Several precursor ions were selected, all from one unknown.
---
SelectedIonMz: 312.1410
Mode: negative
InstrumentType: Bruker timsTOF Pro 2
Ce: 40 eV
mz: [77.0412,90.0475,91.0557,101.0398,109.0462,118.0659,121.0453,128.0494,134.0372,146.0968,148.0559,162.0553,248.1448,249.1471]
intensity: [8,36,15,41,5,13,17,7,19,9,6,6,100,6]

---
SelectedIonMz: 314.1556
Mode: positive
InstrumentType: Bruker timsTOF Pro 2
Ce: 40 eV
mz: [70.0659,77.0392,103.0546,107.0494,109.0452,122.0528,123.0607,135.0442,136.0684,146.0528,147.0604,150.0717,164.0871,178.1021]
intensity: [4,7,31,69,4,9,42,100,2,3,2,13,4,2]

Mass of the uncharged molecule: 313.1483 from 312.1410 as [M-H]-, 313.1483 from 314.1556 as [M+H]+.
1. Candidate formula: C19H20FNO2
2. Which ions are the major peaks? from the [M-H]- precursor, 248.1448 C18H18N-, 134.0372 C8H6O2-, 121.0453 C8H6F-, 101.0398 C8H5-, 90.0475 C7H6-
3. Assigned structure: c1cc(F)ccc1CCN(Cc1ccc(C(=O)O)cc1)C1CC1
